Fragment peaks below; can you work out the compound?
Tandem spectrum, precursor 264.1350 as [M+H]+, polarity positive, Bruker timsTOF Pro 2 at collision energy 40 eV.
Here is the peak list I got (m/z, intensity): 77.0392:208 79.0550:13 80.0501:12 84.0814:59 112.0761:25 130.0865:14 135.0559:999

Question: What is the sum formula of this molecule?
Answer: C13H17N3O3
Question: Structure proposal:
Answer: CC1(C(=O)O)CCN(C(=O)c2cc(C3CC3)[nH]n2)C1
